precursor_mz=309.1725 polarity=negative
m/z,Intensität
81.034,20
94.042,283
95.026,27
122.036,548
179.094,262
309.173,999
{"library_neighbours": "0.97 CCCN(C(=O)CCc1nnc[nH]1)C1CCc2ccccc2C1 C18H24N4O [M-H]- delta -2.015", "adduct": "[M-H]-", "candidate_formulas": "C18H22N4O (+1.3 ppm), C15H23FN4O2 (-2.3 ppm), C16H27N2O2P (-4.0 ppm), C17H26O5 (+5.7 ppm), C15H32ClO2P (-9.9 ppm); 23 CHNOPSFCl formulas within 10 ppm", "formula": "C18H22N4O", "fragments": "179.094 C8H11N4O-; 122.036 C5H4N3O-; 94.042 C4H4N3-", "smiles": "O=C(CCc1nnc[nH]1)N(C1CC1)C1CCCc2ccccc21", "name": "N-cyclopropyl-N-(1,2,3,4-tetrahydronaphthalen-1-yl)-3-(4H-1,2,4-triazol-3-yl)propanamide", "instrument": "Bruker timsTOF Pro 2", "collision_energy": "20/40/60 eV combined", "ccs": "175.3"}
